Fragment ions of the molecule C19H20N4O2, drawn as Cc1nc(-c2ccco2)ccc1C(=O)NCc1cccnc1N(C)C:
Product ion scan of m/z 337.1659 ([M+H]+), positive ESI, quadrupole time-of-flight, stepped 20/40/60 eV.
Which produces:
| m/z | rel. int. |
|---|---|
| 65.0387 | 3 |
| 77.0389 | 3 |
| 92.0496 | 37 |
| 94.0652 | 3 |
| 103.0544 | 14 |
| 108.0683 | 3 |
| 121.0763 | 2 |
| 123.0919 | 53 |
| 130.0655 | 12 |
| 131.0498 | 4 |
| 135.0919 | 100 |
| 140.0494 | 3 |
| 158.0604 | 11 |
| 186.0553 | 38 |
| 215.0815 | 4 |
| 337.1660 | 25 |
